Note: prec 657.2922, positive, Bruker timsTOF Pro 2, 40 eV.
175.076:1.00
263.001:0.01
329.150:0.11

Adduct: [2M+H]+
Neutral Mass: 328.1423
Formula: C18H20N2O4
Precursor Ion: C36H41N4O8+
Fragments: 329.150 C18H21N2O4+, 175.076 C11H11O2+
Groups: amide; imide; benzene ring
Name: N-cyclopropyl-N-(2,5-dioxopyrrolidin-3-yl)-3-(oxolan-3-yl)benzamide
Smiles: O=C1CC(N(C(=O)c2cccc(C3CCOC3)c2)C2CC2)C(=O)N1
